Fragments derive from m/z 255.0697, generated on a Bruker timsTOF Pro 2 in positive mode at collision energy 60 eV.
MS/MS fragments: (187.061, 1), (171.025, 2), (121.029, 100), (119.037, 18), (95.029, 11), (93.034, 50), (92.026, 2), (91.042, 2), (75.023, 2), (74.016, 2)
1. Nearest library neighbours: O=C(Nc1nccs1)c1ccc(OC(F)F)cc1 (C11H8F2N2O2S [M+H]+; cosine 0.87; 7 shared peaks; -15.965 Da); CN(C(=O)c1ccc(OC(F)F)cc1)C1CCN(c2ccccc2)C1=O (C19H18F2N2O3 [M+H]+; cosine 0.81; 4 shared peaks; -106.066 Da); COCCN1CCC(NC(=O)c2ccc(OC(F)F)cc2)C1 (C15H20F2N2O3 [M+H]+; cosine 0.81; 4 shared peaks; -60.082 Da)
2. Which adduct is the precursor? [M+H]+
3. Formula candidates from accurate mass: C12H12ClFN2O (+0.8 ppm), C10H8F2N4O2 (+3.5 ppm), C12H15ClN2S (-8.0 ppm), C7H12F2N4O2S (-9.8 ppm); 25 CHNOPSFCl formulas within 10 ppm
4. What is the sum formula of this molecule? C10H8F2N4O2
5. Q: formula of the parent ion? C10H9F2N4O2+
6. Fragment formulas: 121.029 C7H5O2+; 95.029 C6H4F+; 93.034 C6H5O+
7. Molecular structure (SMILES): O=C(Nc1nnc[nH]1)c1ccc(OC(F)F)cc1
